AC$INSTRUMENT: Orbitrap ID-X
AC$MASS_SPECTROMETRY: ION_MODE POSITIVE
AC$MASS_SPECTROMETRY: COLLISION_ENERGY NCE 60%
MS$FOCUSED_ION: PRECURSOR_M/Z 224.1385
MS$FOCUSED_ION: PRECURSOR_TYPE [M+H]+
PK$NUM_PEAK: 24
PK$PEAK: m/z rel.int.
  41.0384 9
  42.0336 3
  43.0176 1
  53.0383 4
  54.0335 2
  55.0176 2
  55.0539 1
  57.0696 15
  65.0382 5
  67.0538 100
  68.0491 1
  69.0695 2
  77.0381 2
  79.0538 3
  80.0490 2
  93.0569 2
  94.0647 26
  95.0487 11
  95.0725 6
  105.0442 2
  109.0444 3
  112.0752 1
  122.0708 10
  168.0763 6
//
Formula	C11H17N3O2
Name	1-(2-methylpropyl)-4,5,6,7-tetrahydro-1H-1,2,3-benzotriazole-6-carboxylic acid
Smiles	CC(C)Cn1nnc2c1CC(C(=O)O)CC2
